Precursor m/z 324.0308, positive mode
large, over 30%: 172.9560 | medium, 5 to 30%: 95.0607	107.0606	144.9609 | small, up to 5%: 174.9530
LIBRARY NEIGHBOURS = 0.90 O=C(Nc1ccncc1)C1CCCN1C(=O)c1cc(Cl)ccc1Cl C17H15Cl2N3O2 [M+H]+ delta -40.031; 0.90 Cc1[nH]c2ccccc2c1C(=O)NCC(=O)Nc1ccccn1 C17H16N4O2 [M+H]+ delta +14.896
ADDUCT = [M+H]+
CANDIDATE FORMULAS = C13H2F5N5 (+1.5 ppm), C14H11Cl2N3O2 (+2.1 ppm), C14H6N5O3P (+8.4 ppm); 90 CHNOPSFCl formulas within 10 ppm
FORMULA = C14H11Cl2N3O2
PRECURSOR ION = C14H12Cl2N3O2+
SMILES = O=C(CNC(=O)c1ccc(Cl)cc1Cl)Nc1cccnc1
NAME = 2-[(2,4-dichlorophenyl)formamido]-N-(pyridin-3-yl)acetamide
INSTRUMENT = Bruker timsTOF Pro 2
COLLISION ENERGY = 40 eV
CCS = 177.3
